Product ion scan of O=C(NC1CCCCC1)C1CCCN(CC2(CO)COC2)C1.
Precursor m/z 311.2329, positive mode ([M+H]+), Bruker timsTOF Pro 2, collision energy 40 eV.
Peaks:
strong (>30%): 98.097 [C6H12N+] 182.118 [C10H16NO2+] 184.134 [C10H18NO2+] 223.181 [C13H23N2O+] 311.233 [C17H31N2O3+]
medium (5-30%): 112.076 [C6H10NO+] 123.092 [C7H11N2+] 126.092 [C7H12NO+] 154.123 [C9H16NO+] 180.139 [C11H18NO+] 211.144 [C11H19N2O2+] 212.135
